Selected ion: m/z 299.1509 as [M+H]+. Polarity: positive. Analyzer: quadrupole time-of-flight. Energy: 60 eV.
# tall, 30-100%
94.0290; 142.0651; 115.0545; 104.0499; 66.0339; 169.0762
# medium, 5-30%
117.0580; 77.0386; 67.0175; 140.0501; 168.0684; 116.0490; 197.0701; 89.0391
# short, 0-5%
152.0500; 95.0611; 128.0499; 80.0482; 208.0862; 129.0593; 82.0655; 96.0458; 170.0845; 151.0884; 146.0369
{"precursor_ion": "C16H19N4O2+", "fragments": "197.0701 C12H9N2O+; 169.0762 C11H9N2+; 168.0684 C11H8N2+; 140.0501 C10H6N+; 94.0290 C5H4NO+; 77.0386 C6H5+; 67.0175 C4H3O+; 66.0339 C4H4N+", "formula": "C16H18N4O2", "groups": "amide; benzene ring; pyrimidine", "smiles": "CCN(CC(N)=O)C(=O)c1cnc(-c2ccccc2)nc1C", "name": "2-[N-ethyl-1-(4-methyl-2-phenylpyrimidin-5-yl)formamido]acetamide"}
